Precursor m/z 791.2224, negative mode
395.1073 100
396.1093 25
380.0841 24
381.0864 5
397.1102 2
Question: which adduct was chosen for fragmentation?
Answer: [2M-H]-
Question: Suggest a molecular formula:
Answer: C21H20N2O4S
Question: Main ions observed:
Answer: 395.1073 C21H19N2O4S-
Question: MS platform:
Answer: Bruker timsTOF Pro 2
Question: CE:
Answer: 40 eV
Question: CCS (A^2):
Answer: 256.7
